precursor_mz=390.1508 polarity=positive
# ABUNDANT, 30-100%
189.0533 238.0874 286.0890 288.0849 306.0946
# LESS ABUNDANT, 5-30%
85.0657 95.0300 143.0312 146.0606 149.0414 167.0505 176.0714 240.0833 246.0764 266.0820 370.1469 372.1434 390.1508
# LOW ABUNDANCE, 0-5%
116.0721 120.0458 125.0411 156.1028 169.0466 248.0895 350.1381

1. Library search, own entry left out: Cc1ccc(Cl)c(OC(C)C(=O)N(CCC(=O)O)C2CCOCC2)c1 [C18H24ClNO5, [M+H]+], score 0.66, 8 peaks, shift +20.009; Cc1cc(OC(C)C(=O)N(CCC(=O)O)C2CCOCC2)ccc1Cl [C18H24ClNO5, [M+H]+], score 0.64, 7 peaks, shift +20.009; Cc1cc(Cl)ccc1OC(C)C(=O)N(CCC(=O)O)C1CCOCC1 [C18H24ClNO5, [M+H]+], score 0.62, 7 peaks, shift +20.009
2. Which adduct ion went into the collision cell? [M+H]+
3. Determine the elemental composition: C18H22F3NO5
4. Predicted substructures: carboxylic acid, amide, benzene ring, trifluoromethyl
5. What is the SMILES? CC(Oc1ccccc1C(F)(F)F)C(=O)N(CCC(=O)O)C1CCOCC1
6. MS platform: Bruker timsTOF Pro 2
7. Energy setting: 20/40/60 eV combined
8. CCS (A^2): 181.8
